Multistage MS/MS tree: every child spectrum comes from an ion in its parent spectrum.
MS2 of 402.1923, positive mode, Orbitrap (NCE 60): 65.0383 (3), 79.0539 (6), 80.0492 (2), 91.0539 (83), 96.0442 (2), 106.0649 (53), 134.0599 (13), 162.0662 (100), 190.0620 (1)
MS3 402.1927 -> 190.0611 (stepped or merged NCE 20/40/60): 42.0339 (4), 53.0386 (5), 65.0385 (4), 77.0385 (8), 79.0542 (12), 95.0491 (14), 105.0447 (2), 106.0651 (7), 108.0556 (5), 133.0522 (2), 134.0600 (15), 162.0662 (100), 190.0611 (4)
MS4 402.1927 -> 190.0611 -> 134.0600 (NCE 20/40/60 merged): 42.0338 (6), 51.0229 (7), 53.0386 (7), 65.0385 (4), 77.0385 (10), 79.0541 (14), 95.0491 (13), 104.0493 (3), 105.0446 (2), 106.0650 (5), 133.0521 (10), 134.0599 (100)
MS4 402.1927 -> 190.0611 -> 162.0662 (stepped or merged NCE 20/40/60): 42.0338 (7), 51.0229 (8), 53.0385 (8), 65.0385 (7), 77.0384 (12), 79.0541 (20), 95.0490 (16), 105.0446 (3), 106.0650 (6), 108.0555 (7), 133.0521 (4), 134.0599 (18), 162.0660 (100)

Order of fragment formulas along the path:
C23H24N5O2+ -(C14H16N2)-> C9H8N3O2+ -(CN2O)-> C8H8NO+
C23H24N5O2+ -(C14H16N2)-> C9H8N3O2+ -(CO)-> C8H8N3O+
adduct	[M+H]+
formula	C23H23N5O2
smiles	Cc1nc2cc[nH]n2c(=O)c1CC(=O)N(Cc1ccccc1)C(C)c1ccccn1
